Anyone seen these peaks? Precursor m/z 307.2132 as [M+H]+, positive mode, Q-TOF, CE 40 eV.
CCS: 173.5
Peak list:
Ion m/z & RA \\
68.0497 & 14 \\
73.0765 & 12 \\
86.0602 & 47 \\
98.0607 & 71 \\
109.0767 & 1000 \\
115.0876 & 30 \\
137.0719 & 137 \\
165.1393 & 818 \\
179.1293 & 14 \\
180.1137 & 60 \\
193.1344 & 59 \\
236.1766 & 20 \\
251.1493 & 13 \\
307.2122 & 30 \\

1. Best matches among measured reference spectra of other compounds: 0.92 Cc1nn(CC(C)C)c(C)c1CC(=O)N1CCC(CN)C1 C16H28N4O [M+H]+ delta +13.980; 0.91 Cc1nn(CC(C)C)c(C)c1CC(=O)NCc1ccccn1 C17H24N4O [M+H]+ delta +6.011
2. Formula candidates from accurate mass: C9H26N10S (-1.1 ppm), C16H26N4O2 (+1.1 ppm), C14H31N2O3P (-4.3 ppm); 13 CHNOPSFCl formulas within 10 ppm
3. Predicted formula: C16H26N4O2
4. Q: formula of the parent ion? C16H27N4O2+
5. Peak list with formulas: 165.1393 C10H17N2+; 137.0719 C7H9N2O+; 109.0767 C6H9N2+
6. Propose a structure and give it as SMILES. Cc1nn(CC(C)C)c(C)c1CC(=O)N1CCNC(=O)CC1
